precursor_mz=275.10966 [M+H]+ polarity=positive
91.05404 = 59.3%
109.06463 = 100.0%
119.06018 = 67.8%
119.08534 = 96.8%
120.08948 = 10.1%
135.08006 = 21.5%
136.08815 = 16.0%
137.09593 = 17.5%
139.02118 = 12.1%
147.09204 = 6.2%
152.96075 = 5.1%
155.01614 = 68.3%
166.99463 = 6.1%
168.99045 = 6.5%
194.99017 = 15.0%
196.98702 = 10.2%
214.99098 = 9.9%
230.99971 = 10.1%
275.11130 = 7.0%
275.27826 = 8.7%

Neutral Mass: 274.1028
Formula: C16H18O2S
Precursor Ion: C16H19O2S+
Fragments: 155.01614 C7H7O2S+; 139.02118 C7H7OS+; 119.08534 C9H11+; 91.05404 C7H7+
Class: Benzene and substituted derivatives / Toluenes
Groups: sulfone; benzene ring
Smiles: Cc1ccc(S(=O)(=O)c2c(C)cc(C)cc2C)cc1
Instrument: Orbitrap ID-X
Collision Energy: NCE 30%
